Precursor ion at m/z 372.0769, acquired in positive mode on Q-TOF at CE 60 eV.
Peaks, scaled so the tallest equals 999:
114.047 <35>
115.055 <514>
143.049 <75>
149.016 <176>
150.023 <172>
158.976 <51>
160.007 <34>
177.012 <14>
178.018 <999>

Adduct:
[M+H]+
What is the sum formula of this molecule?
C17H19Cl2NO4
Top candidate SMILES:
O=C(O)CN(C(=O)C1CC1c1ccc(Cl)cc1Cl)C1CCOCC1
